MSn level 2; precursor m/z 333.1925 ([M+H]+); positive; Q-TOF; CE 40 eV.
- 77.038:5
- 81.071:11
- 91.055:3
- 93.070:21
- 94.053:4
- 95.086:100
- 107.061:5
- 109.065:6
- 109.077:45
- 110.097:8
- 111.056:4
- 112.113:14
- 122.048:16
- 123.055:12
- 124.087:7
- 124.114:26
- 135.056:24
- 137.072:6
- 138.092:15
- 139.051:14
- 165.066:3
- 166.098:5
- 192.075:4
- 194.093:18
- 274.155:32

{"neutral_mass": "332.1848", "candidate_formulas": "C17H24N4O3 (+1.2 ppm), C12H27F3N4OS (-1.6 ppm), C14H28ClF3N2O (+3.0 ppm); 26 CHNOPSFCl formulas within 10 ppm", "formula": "C17H24N4O3", "fragments": "274.155 C15H20N3O2+, 135.056 C7H7N2O+, 124.114 C8H14N+, 109.077 C6H9N2+, 95.086 C7H11+", "smiles": "CN1C(=O)COC(C(=O)N2CCC3(CCC3)C2)C1c1cnn(C)c1"}
